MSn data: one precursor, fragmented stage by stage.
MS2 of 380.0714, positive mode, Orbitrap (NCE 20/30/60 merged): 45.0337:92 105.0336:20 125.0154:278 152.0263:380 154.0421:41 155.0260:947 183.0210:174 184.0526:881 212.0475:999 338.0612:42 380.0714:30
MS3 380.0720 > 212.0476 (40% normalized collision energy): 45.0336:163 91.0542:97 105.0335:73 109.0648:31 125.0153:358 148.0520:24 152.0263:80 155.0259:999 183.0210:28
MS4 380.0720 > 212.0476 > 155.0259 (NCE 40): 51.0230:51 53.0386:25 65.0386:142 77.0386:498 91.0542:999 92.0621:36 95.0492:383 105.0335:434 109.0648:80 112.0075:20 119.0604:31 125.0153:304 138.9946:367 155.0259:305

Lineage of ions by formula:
C18H19ClNO4S+ -(C8H8O2S)-> C10H11ClNO2+ -(C2H3NO)-> C8H8ClO+
What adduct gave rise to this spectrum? [M+H]+
Molecular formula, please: C18H18ClNO4S
Which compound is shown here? vicagrel
Propose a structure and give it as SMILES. COC(=O)C(c1ccccc1Cl)N1CCc2sc(OC(C)=O)cc2C1
